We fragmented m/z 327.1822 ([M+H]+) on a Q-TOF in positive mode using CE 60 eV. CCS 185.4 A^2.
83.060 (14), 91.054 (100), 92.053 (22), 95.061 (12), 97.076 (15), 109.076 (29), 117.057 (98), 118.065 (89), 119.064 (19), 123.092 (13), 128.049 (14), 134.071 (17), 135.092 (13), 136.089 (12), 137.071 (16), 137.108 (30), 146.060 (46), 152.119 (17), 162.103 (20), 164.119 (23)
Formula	C18H22N4O2
Precursor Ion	C18H23N4O2+
Fragments	118.065 C8H8N+, 117.057 C8H7N+, 91.054 C7H7+
Smiles	CCn1ccnc1C1OCCC1NC(=O)C1CC1c1cccnc1
